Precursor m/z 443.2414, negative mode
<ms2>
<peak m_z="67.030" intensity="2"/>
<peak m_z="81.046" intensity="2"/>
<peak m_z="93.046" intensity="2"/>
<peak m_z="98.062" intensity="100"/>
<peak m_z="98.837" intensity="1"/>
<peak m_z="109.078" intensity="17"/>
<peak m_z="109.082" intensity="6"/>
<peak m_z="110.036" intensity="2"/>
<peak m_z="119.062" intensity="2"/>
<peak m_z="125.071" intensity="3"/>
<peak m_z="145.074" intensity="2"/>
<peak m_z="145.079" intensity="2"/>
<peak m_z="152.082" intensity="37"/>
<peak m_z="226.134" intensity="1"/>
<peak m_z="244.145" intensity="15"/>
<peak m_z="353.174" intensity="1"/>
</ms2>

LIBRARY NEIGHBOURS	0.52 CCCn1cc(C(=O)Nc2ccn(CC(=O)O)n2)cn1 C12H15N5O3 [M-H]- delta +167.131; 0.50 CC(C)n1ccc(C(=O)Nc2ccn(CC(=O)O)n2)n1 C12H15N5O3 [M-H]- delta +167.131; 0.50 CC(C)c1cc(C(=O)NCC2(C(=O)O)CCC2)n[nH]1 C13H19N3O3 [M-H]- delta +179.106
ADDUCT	[M+HCOO]-
NEUTRAL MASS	398.2430
CANDIDATE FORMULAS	C21H30N6O2 (+0.4 ppm), C29H31F (+5.6 ppm), C17H36ClFN4O3 (-7.0 ppm), C18H40ClN2O3P (-8.3 ppm), C20H37F3O2S (-8.6 ppm); 54 CHNOPSFCl formulas within 10 ppm
FORMULA	C21H30N6O2
GROUPS	amide, pyrrolidine, imidazole, pyrazole
SMILES	C1(C)(C(=O)NCC2CN(C(=O)c3cnn(C(C)C)c3)CC2c2cncn2C)CC1
INSTRUMENT	Bruker timsTOF Pro 2
COLLISION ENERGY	60 eV
CCS	210.3
